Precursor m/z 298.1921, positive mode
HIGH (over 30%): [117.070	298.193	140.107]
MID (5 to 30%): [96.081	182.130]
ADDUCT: [M+H]+
FORMULA: C18H23N3O
FRAGMENTS: 182.130 C9H16N3O+; 117.070 C9H9+; 96.081 C6H10N+
GROUPS: secondary amine, benzene ring, piperidine
SMILES: c1ccc2c(c1)CCC2c1noc(CCC2CCCNC2)n1
INSTRUMENT: Orbitrap ID-X
COLLISION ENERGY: NCE 30
